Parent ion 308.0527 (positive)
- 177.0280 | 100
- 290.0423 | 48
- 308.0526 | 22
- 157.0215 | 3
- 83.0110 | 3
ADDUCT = [M+H]+
NEUTRAL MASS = 307.0448
CANDIDATE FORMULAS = C10H9ClF3N5O (+2.1 ppm), C9H9F3N5O2P (+2.7 ppm), C8H15ClFNO8 (-5.2 ppm), C14H14NO3PS (+7.2 ppm); 69 CHNOPSFCl formulas within 10 ppm
FORMULA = C10H9ClF3N5O
FRAGMENTS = 290.0423 C10H8ClF3N5+
SMILES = FC(F)(F)Cn1ccc(C(=O)Nc2nn(C)cc2Cl)n1
NAME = N-(4-chloro-1-methyl-1H-pyrazol-3-yl)-1-(2,2,2-trifluoroethyl)-1H-pyrazole-3-carboxamide
INSTRUMENT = Bruker timsTOF Pro 2
COLLISION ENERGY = 20/40/60 eV combined
CCS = 161.9
